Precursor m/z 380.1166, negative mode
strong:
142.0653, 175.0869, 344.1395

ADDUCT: [M+Cl]-
FORMULA: C21H19N3O2
PRECURSOR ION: C21H19ClN3O2-
SMILES: C(C)(=O)N1CCc2cc(NC(=O)Nc3cccc4ccccc34)ccc21
NAME: 1-(1-acetyl-2,3-dihydroindol-5-yl)-3-naphthalen-1-ylurea
INSTRUMENT: Orbitrap ID-X
COLLISION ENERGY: NCE 20
